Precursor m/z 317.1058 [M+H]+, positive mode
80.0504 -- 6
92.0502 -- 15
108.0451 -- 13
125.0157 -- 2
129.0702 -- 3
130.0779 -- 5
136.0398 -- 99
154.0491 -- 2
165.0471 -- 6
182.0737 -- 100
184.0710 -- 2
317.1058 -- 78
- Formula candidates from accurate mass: C12H14F2N4O4 (+0.7 ppm), C17H17ClN2O2 (+2.1 ppm), C13H15F3N4S (+5.0 ppm), C9H22Cl2N6S (-5.8 ppm); 61 CHNOPSFCl formulas within 10 ppm
- Proposed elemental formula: C17H17ClN2O2
- Exercise: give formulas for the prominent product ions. 182.0737 C10H13ClN+; 136.0398 C7H6NO2+; 92.0502 C6H6N+
- SMILES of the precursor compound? Cc1cncc(C(=O)N2CCC(c3cccc(Cl)c3)C2)c1O
- Which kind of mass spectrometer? Bruker timsTOF Pro 2
- Collision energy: 20/40/60 eV combined
- Collision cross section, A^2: 178.4
